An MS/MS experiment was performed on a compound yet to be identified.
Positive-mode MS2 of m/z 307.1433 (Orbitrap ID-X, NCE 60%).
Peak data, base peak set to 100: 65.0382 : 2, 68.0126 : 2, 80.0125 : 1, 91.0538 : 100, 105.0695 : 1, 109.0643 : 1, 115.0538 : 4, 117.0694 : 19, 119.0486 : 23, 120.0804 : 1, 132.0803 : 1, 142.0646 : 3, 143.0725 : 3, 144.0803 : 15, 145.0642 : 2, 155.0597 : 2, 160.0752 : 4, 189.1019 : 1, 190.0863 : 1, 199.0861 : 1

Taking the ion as [M+H]+, the neutral mass is 307.1433 - 1.0073 = 306.1360 Da.
Only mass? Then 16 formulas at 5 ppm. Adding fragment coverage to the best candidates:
C14H19ClN6 +0.2 ppm, 84%
C9H16F2N8O2 -1.3 ppm, 96%
C12H15FN8O +2.4 ppm, 99%
C19H18N2O2 -2.6 ppm, 99%
C10H20FN6O2P -3.0 ppm, 94%
Coverage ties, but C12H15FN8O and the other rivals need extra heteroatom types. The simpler C19H18N2O2 is right (-2.6 ppm; RDBE 12).
Here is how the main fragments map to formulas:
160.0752 C10H10NO+, loss of C9H9NO
144.0803 C10H10N+, loss of C9H9NO2
143.0725 C10H9N+, loss of C9H10NO2
119.0486 C8H7O+, loss of C11H12N2O
91.0538 C7H7+, loss of C12H12N2O2; benzyl/tropylium
Fragment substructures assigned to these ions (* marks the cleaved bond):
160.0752 *c1cc(-c2ccc(C)cc2)on1
119.0486 *C(=O)Cc1ccccc1
Structure: Cc1ccc(-c2cc(CNC(=O)Cc3ccccc3)no2)cc1 (C19H18N2O2).
